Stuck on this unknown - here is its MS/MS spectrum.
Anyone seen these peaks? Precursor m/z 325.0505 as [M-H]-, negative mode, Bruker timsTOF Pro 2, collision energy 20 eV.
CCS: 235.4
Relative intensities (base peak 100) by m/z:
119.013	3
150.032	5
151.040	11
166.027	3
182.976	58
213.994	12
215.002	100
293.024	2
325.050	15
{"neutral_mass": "326.0573", "fragments": "215.002 C8H7O5S-, 213.994 C8H6O5S-, 182.976 C7H3O4S-", "formula": "C13H14N2O6S", "groups": "ester, phenol, methoxy, sulfonamide, benzene ring", "smiles": "COC(=O)c1cc(S(=O)(=O)Nc2c(C)noc2C)ccc1O", "name": "methyl 5-[(3,5-dimethyl-1,2-oxazol-4-yl)sulfamoyl]-2-hydroxybenzoate"}
